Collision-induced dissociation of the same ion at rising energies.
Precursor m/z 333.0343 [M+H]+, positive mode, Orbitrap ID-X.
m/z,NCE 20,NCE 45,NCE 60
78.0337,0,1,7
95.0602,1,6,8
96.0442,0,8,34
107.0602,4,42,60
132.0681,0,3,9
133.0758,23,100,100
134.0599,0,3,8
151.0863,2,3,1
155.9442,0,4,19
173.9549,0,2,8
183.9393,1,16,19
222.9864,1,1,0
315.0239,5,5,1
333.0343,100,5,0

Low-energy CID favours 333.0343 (C14H14BrN4O+), whereas high-energy CID favours 133.0758 (C8H9N2+).
fragments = 183.9393 C6H3BrNO+, 155.9442 C5H3BrN+, 133.0758 C8H9N2+, 107.0602 C6H7N2+
formula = C14H13BrN4O
smiles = O=C(NC1CN(c2ccccn2)C1)c1cncc(Br)c1
